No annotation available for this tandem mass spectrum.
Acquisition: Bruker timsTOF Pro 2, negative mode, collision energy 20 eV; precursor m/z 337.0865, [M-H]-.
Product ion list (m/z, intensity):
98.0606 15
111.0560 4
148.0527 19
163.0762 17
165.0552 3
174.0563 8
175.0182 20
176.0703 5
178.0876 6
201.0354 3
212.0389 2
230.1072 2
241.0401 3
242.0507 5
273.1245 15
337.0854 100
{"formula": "C15H18N2O5S", "smiles": "COc1cccc2c1OCC(NS(=O)(=O)Cc1nocc1C)C2", "name": "N-(8-methoxy-3,4-dihydro-2H-1-benzopyran-3-yl)-1-(4-methyl-1,2-oxazol-3-yl)methanesulfonamide"}
